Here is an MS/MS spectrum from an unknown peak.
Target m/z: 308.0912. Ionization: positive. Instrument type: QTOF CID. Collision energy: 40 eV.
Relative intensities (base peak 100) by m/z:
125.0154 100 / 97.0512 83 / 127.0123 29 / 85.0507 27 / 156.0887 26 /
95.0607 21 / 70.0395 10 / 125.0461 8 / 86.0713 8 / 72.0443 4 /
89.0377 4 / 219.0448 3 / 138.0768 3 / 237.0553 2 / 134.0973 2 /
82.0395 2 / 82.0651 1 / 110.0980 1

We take [M+H]+, so the intact neutral weighs 308.0912 - 1.0073 = 307.0839 Da.
58 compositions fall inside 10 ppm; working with C13H14ClN5O2 (+1.0 ppm; RDBE 9).
Consistent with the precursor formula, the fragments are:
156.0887 C5H10N5O+, loss of C8H5ClO
125.0461 C4H5N4O+, loss of C9H10ClNO
125.0154 C7H6Cl+, loss of C6H9N5O2; chlorobenzyl
97.0512 C3H5N4+, loss of C10H10ClNO2
85.0507 C2H5N4+, loss of C11H10ClNO2
72.0443 C3H6NO+, loss of C10H9ClN4O
70.0395 C2H4N3+, loss of C11H11ClN2O2
Fragment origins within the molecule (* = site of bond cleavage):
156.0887 *Nc1ncn(CC(=O)NC)n1
125.0154 *Cc1ccc(Cl)cc1
97.0512 *Cn1cnc(N*)n1
85.0507 *Nc1ncn(*)n1
Structure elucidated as CNC(=O)Cn1cnc(NC(=O)Cc2ccc(Cl)cc2)n1; its formula is C13H14ClN5O2.
